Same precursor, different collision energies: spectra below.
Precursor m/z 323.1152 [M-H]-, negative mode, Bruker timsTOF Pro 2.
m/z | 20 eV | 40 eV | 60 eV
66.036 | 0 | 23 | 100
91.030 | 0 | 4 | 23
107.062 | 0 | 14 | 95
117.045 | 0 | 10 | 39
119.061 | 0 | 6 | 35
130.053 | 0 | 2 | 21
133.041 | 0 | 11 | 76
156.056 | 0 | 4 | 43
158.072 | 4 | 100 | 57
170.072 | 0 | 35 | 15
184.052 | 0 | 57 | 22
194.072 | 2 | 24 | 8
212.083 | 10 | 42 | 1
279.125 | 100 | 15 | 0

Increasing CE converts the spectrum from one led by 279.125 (C16H15N4O-) to one led by 66.036 (C4H4N-).
FORMULA	C17H16N4O3
SMILES	O=C(CCn1cccc1)Nc1cccc(-n2ccc(C(=O)O)n2)c1
NAME	1-{3-[3-(1H-pyrrol-1-yl)propanamido]phenyl}-1H-pyrazole-3-carboxylic acid
